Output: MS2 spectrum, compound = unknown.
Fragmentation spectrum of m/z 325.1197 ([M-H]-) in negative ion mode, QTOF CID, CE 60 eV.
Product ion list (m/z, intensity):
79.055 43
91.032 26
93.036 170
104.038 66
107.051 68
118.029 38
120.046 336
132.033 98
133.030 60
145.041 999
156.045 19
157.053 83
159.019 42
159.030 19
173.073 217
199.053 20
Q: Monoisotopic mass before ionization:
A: 326.1267
Q: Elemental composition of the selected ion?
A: C18H17N2O4-
Q: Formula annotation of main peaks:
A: 173.073 C10H9N2O-; 145.041 C8H5N2O-; 132.033 C7H4N2O-; 120.046 C7H6NO-; 93.036 C6H5O-
Q: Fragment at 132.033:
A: C7H4N2O-
Q: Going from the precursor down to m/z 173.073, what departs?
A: C8H8O3
Q: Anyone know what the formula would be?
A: C18H18N2O4
Q: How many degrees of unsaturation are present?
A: 11
Q: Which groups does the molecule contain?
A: carboxylic acid, amide, benzene ring
Q: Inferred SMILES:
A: O=C(O)C1CC=CCC1C(=O)Nc1ccc2oc(C3CC3)nc2c1
